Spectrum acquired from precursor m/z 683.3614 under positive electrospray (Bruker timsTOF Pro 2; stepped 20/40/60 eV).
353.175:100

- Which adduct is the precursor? [2M+Na]+
- Provide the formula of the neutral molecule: C18H23FN4O
